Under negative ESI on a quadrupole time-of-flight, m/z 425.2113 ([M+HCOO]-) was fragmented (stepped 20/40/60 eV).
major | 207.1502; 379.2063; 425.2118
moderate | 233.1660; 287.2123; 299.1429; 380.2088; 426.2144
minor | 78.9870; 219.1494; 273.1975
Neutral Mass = 380.2134
Candidate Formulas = C20H32N2O3S (-0.7 ppm), C28H28O (-2.4 ppm), C16H28N8OS (+6.4 ppm), C14H30FN6O3P (+7.9 ppm), C15H32N4O5S (+9.9 ppm); 53 CHNOPSFCl formulas within 10 ppm
Formula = C20H32N2O3S
Smiles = O=C(CN1CCS(=O)(=O)CC1C1CCC1)NC1C2CC3CC(C2)CC1C3
